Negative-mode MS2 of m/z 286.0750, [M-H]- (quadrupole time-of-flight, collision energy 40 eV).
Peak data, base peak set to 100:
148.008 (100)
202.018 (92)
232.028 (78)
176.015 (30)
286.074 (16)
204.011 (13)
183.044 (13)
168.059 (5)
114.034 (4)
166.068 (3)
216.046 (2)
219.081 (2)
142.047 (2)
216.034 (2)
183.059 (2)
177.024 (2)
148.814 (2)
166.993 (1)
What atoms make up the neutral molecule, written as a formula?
C15H14ClN3O
Structure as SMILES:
c1c(Cl)cccc1-c1n[nH]cc1C(=O)N1CC2(CC2)C1
